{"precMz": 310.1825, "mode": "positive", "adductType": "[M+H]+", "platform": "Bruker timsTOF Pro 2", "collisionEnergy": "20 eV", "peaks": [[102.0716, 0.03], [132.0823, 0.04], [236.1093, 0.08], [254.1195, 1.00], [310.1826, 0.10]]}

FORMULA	C17H24FNO3
FRAGMENTS	254.1195 C13H17FNO3+; 236.1093 C13H15FNO2+; 132.0823 C6H11FNO+; 102.0716 C5H9FN+
NEUTRAL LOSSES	C4H8 (butene) to 254.1195
SMILES	CC(C)(C)c1ccccc1OCC(=O)N1CC(F)CC1CO
